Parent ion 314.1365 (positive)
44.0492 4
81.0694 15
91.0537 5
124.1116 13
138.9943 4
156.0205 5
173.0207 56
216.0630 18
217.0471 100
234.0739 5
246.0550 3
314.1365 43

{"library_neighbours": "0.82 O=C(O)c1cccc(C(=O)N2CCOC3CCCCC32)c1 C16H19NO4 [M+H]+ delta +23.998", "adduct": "[M+H]+", "neutral_mass": "313.1290", "formula": "C16H18F3NO2", "precursor_ion": "C16H19F3NO2+", "rdbe": "7", "smiles": "O=C(c1ccc(C(F)(F)F)cc1)N1CCOC2CCCCC21", "instrument": "Orbitrap ID-X", "collision_energy": "30% (normalized)"}
